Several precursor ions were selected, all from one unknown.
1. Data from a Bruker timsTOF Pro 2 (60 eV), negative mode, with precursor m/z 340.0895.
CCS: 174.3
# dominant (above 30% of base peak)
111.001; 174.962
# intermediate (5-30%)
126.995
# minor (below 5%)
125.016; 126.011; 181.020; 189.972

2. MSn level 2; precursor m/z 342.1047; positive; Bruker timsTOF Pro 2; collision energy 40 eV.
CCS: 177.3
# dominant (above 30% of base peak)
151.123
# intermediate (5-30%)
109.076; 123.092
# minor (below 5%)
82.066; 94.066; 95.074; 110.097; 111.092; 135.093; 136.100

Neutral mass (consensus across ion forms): 341.0968 from 340.0895 as [M-H]-, 341.0974 from 342.1047 as [M+H]+
FORMULA: C15H20ClN3O2S
FRAGMENTS: from the [M+H]+ precursor, 151.123 C9H15N2+, 136.100 C8H12N2+, 123.092 C7H11N2+, 111.092 C6H11N2+, 109.076 C6H9N2+
NAME: 4-chloro-N-[1-(1,3,5-trimethyl-1H-pyrazol-4-yl)propan-2-yl]benzene-1-sulfonamide
SMILES: Cc1nn(C)c(C)c1CC(C)NS(=O)(=O)c1ccc(Cl)cc1
